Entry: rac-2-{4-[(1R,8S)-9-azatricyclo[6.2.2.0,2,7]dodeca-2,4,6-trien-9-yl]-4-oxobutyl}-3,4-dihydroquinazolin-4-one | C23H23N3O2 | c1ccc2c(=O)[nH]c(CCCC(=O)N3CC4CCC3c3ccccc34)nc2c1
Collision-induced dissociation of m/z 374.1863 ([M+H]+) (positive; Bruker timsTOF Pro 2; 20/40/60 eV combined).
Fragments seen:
[
127.0550   23
128.0631   136
143.0865   204
160.1129   69
161.0718   33
173.0718   106
187.0875   650
215.0825   619
374.1873   1000
]
Collision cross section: 195.5
